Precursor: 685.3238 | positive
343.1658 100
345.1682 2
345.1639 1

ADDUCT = [2M+H]+
FORMULA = C19H22N2O4
PRECURSOR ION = C38H45N4O8+
RDBE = 10
INSTRUMENT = Bruker timsTOF Pro 2
COLLISION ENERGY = 20 eV
CCS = 263.9
